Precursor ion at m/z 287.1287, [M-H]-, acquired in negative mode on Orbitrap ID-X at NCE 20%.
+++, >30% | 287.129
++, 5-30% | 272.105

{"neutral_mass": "288.1362", "precursor_ion": "C17H19O4-", "formula": "C17H20O4", "smiles": "COc1ccc(CCC(O)c2cccc(O)c2)cc1OC", "name": "(R)-3-(3-(3,4-DIMETHOXYPHENYL)-1-HYDROXYPROPYL)PHENOL"}
